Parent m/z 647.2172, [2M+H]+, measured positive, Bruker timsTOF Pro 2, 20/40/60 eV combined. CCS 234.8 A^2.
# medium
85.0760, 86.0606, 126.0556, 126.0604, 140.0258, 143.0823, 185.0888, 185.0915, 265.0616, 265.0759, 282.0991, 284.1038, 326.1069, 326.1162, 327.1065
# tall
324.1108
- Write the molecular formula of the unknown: C15H18ClN3O3
- Report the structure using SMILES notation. C1C(=O)N(c2cccc(Cl)c2)CC1C(=O)NCCNC(C)=O
